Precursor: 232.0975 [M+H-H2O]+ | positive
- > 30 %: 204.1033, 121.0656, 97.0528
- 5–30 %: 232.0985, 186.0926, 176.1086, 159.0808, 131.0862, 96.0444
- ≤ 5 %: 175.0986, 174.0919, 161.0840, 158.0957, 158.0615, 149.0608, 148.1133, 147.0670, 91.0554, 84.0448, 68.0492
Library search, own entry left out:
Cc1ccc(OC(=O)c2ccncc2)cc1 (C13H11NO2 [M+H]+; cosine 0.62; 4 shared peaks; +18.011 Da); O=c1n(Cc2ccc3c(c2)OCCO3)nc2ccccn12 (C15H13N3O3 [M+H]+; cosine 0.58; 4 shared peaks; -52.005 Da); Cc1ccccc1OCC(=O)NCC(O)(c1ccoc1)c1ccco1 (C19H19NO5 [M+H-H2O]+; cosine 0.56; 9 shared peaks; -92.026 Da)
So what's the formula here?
C13H15NO4
Which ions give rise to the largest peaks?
204.1033 C12H14NO2+; 186.0926 C12H12NO+; 176.1086 C11H14NO+; 158.0957 C11H12N+; 147.0670 C9H9NO+; 121.0656 C8H9O+; 97.0528 C5H7NO+; 96.0444 C5H6NO+
Inferred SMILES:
Cc1ccccc1OCC(=O)NC1(C(=O)O)CC1
MS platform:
Bruker timsTOF Pro 2
Which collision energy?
20 eV
CCS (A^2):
157.2
